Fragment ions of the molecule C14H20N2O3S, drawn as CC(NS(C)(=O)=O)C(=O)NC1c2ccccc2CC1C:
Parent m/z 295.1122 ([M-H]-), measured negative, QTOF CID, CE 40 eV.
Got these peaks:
DOMINANT, >30%: 78.986, 87.056, 93.998, 129.069 | INTERMEDIATE, 5-30%: 78.974, 144.078, 144.084, 217.136
CCS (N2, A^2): 175.8
